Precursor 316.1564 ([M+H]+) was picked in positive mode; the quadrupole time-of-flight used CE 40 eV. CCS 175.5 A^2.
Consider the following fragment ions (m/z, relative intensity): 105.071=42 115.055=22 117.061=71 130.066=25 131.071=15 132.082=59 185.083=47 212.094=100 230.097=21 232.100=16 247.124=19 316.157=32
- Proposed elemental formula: C19H17N5
- Library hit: 2-{3-methyl-[1,2,4]triazolo[3,4-a]phthalazin-6-yl}-1,2,3,4-tetrahydroisoquinoline
- Structure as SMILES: n12nc(N3CCc4ccccc4C3)c3ccccc3c1nnc2C
